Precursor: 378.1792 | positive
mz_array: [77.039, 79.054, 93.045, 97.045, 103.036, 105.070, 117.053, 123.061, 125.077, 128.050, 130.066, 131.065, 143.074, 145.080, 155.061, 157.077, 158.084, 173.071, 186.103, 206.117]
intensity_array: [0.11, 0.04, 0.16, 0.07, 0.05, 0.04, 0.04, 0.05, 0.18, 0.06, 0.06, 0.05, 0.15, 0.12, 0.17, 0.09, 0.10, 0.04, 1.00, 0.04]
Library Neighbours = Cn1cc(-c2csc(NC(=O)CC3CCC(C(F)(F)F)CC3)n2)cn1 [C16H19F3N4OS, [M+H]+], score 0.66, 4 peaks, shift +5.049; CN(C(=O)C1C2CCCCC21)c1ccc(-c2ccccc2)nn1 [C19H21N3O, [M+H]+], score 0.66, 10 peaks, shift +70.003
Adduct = [M+H]+
Formula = C20H22F3N3O
Diagnostic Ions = 77.039 = phenyl
Rdbe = 10
Groups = amide; benzene ring; trifluoromethyl
Smiles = CN(C(=O)CC1CCC(C(F)(F)F)CC1)c1ccc(-c2ccccc2)nn1
Instrument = Bruker timsTOF Pro 2
Collision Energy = 60 eV
Ccs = 195.0
